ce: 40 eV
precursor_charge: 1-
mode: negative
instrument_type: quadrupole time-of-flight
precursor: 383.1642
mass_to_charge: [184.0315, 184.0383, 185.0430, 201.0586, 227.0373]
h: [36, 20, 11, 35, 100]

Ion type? [M-H]-. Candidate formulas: C10H23F2N10O2P (+0.9 ppm), C19H21FN6O2 (+1.2 ppm), C19H29FN2OS2 (+2.5 ppm), C14H24N8O3S (+5.9 ppm), C14H19F3N10 (-8.2 ppm); 91 CHNOPSFCl formulas within 10 ppm. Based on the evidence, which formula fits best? C19H21FN6O2. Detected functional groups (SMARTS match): tertiary amine, nitrile, urea, benzene ring, piperidine, morpholine, pyrazole. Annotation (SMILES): CN(C(=O)Nc1ccn(-c2cccc(F)c2C#N)n1)C1CCN2CCOC1C2.
